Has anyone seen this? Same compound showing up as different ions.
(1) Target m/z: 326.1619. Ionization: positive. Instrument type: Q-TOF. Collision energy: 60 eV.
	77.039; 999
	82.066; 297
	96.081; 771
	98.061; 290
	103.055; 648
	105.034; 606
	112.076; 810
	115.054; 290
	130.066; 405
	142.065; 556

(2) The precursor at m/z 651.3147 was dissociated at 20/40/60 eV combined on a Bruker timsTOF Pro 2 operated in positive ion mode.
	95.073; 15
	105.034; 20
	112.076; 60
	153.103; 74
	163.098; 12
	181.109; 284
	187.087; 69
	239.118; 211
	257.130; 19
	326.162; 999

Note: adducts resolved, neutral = 325.1546 from 326.1619 as [M+H]+; 325.1537 from 651.3147 as [2M+H]+.
- Provide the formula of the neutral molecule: C17H19N5O2
- MS2 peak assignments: from the [M+H]+ precursor, 142.065 C10H8N+; 130.066 C9H8N+; 112.076 C6H10NO+; 96.081 C6H10N+; 77.039 C6H5+
- Please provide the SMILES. OC1(Cn2ccnn2)CCN(Cc2cc(-c3ccccc3)on2)C1
